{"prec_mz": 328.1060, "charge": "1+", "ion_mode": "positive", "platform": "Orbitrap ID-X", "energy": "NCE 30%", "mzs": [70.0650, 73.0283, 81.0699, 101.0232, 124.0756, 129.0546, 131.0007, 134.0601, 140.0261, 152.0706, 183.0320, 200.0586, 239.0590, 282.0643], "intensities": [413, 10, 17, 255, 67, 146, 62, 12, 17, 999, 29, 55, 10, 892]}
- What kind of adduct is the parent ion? [M+H]+
- Molecular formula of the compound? C14H18ClN3O4
- Which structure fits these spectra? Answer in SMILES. CCOC(=O)CCC(=O)N1CCC(Oc2ncc(Cl)cn2)C1
